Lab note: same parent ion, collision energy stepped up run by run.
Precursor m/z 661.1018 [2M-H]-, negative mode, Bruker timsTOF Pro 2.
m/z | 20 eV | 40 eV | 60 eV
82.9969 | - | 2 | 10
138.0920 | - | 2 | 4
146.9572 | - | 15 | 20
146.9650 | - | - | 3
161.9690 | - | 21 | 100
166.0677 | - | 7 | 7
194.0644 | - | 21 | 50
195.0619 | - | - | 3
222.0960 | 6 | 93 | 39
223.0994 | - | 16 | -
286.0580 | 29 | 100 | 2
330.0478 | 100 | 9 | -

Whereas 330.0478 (C13H16NO5S2-) is the most intense fragment under gentle conditions, 161.9690 (C4H4NO2S2-) prevails under harsh ones.
Question: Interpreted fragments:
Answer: 330.0478 C13H16NO5S2-, 286.0580 C12H16NO3S2-, 161.9690 C4H4NO2S2-, 146.9572 C4H3O2S2-, 82.9969 C4H3S-
Question: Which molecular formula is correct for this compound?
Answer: C13H17NO5S2
Question: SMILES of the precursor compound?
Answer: O=C(O)c1cc(S(=O)(=O)N2CCC(C3(O)CC3)CC2)cs1
